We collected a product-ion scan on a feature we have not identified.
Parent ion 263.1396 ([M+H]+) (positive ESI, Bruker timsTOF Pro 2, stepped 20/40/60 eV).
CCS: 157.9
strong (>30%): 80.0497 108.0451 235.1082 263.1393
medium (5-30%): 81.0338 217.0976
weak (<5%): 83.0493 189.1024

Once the [M+H]+ adduct is accounted for, M = 263.1396 - 1.0073 = 262.1323 Da.
We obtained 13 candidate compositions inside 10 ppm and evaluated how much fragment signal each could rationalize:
C7H18N8OS -0.4 ppm, 99%
C14H18N2O3 +2.2 ppm, 100%
C9H19ClN6O +5.5 ppm, 100%
Parsimony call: C14H18N2O3 (+2.2 ppm, RDBE 7) beats C9H19ClN6O, which covers the fragments equally but needs more heteroatom kinds.
Candidate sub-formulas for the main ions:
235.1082 C12H15N2O3+, loss of ethylene (C2H4)
217.0976 C12H13N2O2+, loss of ethanol (C2H6O)
108.0451 C6H6NO+, loss of C8H13NO2
81.0338 C5H5O+, loss of C9H14N2O2
80.0497 C5H6N+, loss of C9H13NO3
It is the C14H18N2O3 compound drawn as CCOc1cccc(CN2C(=O)C(C)C(C)C2=O)n1.
